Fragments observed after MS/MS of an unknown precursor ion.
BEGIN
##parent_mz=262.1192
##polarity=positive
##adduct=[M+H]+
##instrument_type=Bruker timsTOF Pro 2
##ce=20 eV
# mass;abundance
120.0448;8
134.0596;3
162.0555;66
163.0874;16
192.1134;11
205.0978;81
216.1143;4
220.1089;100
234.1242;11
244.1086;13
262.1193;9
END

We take [M+H]+, so the intact neutral weighs 262.1192 - 1.0073 = 261.1119 Da.
Within 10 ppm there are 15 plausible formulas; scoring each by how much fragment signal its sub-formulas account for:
C13H15N3O3 +2.2 ppm, 99%
C8H16ClN7O +5.5 ppm, 95%
C7H16N7O2P +6.2 ppm, 99%
Parsimony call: C13H15N3O3 (+2.2 ppm, RDBE 8) beats C7H16N7O2P, which covers the fragments equally but needs more heteroatom kinds.
What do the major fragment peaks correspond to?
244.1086 C13H14N3O2+, loss of water (H2O)
220.1089 C11H14N3O2+, loss of ketene (C2H2O)
205.0978 C11H13N2O2+, loss of C2H3NO
163.0874 C9H11N2O+, loss of C4H5NO2
162.0555 C9H8NO2+, loss of C4H8N2O
On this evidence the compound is N-[3-(3-oxopiperazine-1-carbonyl)phenyl]acetamide (C13H15N3O3), SMILES CC(=O)Nc1cccc(C(=O)N2CCNC(=O)C2)c1.
